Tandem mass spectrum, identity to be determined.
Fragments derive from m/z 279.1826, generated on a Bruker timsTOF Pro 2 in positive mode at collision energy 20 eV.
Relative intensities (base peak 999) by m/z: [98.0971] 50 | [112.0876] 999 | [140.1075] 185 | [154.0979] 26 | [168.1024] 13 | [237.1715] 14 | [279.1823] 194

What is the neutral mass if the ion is [M+H]+? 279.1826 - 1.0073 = 278.1753 Da.
Elemental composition C14H22N4O2 (+3.8 ppm, RDBE 6), picked from 9 formulas within 10 ppm.
Assign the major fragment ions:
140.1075 C8H14NO+, loss of C6H9N3O
112.0876 C5H10N3+, loss of C9H13NO2
98.0971 C6H12N+, loss of C8H11N3O2
These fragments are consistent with 2-cyclopentyl-N-(1,3-dimethyl-1H-pyrazol-5-yl)-2-acetamidoacetamide, C14H22N4O2 (CC(=O)NC(C(=O)Nc1cc(C)nn1C)C1CCCC1).
